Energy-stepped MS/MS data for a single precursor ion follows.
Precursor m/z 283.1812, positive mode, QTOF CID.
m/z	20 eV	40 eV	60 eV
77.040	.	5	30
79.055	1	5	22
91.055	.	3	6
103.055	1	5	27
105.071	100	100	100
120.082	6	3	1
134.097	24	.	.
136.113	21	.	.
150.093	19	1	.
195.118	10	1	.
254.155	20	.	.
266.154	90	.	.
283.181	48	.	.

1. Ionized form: [M+H]+
2. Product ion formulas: 266.154 C18H20NO+; 254.155 C17H20NO+; 150.093 C9H12NO+; 136.113 C9H14N+; 134.097 C9H12N+; 105.071 C8H9+; 103.055 C8H7+; 79.055 C6H7+
3. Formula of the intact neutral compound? C18H22N2O
4. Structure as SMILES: c1(CN(C)C(=O)C(CN)c2ccccc2)ccccc1C
